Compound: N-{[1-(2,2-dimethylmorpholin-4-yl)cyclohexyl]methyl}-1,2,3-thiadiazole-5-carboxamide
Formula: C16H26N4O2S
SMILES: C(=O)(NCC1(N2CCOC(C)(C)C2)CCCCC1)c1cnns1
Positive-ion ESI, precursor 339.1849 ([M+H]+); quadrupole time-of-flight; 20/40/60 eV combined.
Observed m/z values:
"67.055","8" "91.055","10" "93.070","11" "95.086","51" "116.108","100" "163.100","9" "196.080","26" "224.086","10" "311.179","60" "339.186","73"
CCS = 180.5
